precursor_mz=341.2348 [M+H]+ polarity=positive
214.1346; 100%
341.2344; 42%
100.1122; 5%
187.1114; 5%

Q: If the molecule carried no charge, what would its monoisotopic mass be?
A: 340.2263
Q: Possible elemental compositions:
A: C19H33ClN2O (-1.8 ppm), C20H28N4O (+3.6 ppm), C16H33FO6 (+4.1 ppm), C12H32N6O3S (+5.5 ppm); 19 CHNOPSFCl formulas within 10 ppm
Q: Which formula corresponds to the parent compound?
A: C20H28N4O
Q: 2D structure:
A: c1cccc(-n2nc(C)c(NC(C)C(=O)N3CCCCCC3)c2C)c1
Q: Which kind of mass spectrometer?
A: Bruker timsTOF Pro 2
Q: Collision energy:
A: 20 eV
Q: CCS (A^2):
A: 186.5
